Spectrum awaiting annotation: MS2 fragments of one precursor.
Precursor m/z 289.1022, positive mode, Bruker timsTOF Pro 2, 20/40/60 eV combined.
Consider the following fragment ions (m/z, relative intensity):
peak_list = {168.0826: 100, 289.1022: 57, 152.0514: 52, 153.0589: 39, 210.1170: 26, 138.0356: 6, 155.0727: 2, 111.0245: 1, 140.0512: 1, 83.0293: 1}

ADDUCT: [M+H]+
NEUTRAL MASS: 288.0944
FRAGMENTS: 210.1170 C11H15FN2O+, 168.0826 C9H11FNO+, 152.0514 C8H7FNO+, 138.0356 C7H5FNO+
FORMULA: C12H17FN2O3S
GROUPS: methoxy, aniline nitrogen, sulfonamide, benzene ring, piperazine, aryl fluoride
SMILES: COc1cc(F)ccc1N1CCN(S(C)(=O)=O)CC1
